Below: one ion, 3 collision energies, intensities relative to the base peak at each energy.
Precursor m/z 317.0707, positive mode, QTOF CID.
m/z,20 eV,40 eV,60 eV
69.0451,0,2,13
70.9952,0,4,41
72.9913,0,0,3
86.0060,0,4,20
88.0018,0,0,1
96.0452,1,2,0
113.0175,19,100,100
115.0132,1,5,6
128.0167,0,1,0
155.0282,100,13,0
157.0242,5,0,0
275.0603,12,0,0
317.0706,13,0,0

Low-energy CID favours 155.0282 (C6H7N2OS+), whereas high-energy CID favours 113.0175 (C4H5N2S+).
{"adduct": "[M+H]+", "formula": "C14H12N4O3S", "smiles": "c1ccc(-c2noc(=O)n2Cc2csc(NC(C)=O)n2)cc1"}
